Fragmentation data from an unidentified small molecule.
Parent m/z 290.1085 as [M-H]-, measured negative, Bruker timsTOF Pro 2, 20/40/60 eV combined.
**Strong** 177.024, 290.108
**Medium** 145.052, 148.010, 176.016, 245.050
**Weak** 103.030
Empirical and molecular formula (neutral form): C13H17N5OS. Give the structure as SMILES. CN(C)C(=O)CCCSc1n[nH]c(-c2ccccn2)n1.
